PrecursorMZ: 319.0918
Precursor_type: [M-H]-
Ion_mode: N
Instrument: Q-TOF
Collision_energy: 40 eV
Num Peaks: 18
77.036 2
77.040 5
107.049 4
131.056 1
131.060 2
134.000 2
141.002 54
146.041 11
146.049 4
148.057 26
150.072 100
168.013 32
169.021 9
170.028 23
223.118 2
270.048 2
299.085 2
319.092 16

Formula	C16H17FN2O2S
Smiles	NS(=O)(=O)c1ccccc1CN1CCCc2cccc(F)c21
Name	2-[(8-fluoro-1,2,3,4-tetrahydroquinolin-1-yl)methyl]benzene-1-sulfonamide
